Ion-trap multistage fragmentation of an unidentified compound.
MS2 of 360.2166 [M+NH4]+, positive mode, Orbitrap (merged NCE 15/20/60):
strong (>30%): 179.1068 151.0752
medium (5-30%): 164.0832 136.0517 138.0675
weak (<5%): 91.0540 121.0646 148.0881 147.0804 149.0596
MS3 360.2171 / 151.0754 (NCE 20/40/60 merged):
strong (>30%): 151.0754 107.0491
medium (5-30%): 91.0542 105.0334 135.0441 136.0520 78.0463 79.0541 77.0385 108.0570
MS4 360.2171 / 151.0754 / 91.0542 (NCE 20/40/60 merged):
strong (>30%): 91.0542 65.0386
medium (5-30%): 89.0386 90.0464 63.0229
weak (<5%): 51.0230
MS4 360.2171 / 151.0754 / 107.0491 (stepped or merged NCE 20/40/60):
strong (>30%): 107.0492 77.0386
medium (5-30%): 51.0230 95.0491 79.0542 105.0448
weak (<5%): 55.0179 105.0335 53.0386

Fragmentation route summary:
C21H30NO4+, minus C12H19NO2 gives C9H11O2+, minus C2H4O2 gives C7H7+
C21H30NO4+, minus C12H19NO2 gives C9H11O2+, minus C2H4O gives C7H7O+
1. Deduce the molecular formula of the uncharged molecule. C21H26O4
2. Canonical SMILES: C=CCc1ccc(OC(C)Cc2ccc(OC)c(OC)c2)c(OC)c1
